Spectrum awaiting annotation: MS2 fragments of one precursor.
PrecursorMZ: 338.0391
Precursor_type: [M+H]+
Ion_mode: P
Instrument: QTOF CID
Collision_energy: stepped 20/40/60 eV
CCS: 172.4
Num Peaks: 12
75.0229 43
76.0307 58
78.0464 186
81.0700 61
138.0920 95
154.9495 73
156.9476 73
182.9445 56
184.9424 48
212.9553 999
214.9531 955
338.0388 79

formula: C15H16BrNO3
smiles: O=C(NCc1cc(Br)c2c(c1)OCO2)C1CC=CCC1
